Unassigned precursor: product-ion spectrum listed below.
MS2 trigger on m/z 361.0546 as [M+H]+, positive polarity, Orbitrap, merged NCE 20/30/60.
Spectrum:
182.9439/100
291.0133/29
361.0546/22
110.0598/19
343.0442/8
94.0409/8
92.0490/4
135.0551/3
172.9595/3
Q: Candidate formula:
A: C17H17BrN2O2
Q: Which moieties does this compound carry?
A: amide, benzene ring, aryl bromide
Q: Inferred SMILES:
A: CCCC(=O)Nc1cccc(NC(=O)c2ccccc2Br)c1
